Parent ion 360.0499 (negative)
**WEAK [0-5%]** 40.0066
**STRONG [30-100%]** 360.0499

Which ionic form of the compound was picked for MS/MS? [M-H]-. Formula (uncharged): C15H20ClNO3S2. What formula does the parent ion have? C15H19ClNO3S2-. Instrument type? Orbitrap ID-X. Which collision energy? NCE 20%.
